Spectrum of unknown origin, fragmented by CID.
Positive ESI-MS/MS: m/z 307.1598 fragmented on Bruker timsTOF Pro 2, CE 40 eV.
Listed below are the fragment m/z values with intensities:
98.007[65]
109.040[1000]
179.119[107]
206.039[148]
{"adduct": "[M+H]+", "formula": "C15H22N4OS", "smiles": "CCC(CC)n1nc(C(=O)N(C)Cc2cscn2)cc1C"}
